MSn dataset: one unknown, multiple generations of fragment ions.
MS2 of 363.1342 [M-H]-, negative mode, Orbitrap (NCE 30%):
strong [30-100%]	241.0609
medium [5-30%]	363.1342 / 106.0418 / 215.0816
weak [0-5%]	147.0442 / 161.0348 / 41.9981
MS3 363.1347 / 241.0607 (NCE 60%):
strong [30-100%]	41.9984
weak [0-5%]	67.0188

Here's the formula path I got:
C21H19N2O4-, minus C8H10O gives C13H9N2O3-
Q: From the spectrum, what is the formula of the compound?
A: C21H20N2O4
Q: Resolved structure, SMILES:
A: COc1ccc(CC(=O)Nc2cccc(C(=O)NCc3ccco3)c2)cc1
